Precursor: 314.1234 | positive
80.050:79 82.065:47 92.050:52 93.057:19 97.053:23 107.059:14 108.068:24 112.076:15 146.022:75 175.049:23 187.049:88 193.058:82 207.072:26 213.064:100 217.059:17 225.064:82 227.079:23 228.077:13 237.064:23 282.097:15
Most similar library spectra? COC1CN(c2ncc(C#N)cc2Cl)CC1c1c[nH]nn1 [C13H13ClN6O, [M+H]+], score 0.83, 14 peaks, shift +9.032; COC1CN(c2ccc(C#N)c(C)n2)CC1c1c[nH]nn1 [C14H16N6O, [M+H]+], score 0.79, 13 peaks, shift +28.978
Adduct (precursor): [M+H]+
Formula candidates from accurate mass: C9H16N9O2P (-1.1 ppm), C13H14F3N5O (+3.4 ppm), C12H25Cl2N3S (+4.8 ppm), C10H18F3N5OS (-7.3 ppm); 37 CHNOPSFCl formulas within 10 ppm
Neutral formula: C13H14F3N5O
Rings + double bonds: 8
Structure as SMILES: COC1CN(c2cccc(C(F)(F)F)n2)CC1c1c[nH]nn1
Instrument: Bruker timsTOF Pro 2
Collision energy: 40 eV
Collision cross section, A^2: 166.0
